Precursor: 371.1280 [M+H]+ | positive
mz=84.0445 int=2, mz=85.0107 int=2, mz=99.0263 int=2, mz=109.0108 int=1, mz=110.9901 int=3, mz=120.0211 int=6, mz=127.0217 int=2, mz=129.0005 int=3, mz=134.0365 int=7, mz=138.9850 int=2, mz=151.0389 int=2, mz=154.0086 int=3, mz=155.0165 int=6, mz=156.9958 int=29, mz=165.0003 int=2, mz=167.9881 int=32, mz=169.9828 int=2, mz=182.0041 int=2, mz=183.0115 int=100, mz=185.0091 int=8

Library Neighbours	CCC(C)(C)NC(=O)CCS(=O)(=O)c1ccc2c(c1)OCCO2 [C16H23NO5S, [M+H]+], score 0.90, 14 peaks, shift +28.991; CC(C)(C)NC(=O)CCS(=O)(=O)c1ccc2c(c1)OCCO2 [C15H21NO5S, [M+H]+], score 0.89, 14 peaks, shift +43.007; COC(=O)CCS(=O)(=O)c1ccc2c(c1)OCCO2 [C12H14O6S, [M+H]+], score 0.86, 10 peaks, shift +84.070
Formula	C16H22N2O6S
Precursor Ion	C16H23N2O6S+
Fragments	183.0115 C8H7O3S+; 156.9958 C6H5O3S+; 134.0365 C8H6O2+
Smiles	CC(C)NC(=O)CNC(=O)CCS(=O)(=O)c1ccc2c(c1)OCCO2
Instrument	Bruker timsTOF Pro 2
Collision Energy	60 eV
Ccs	189.6
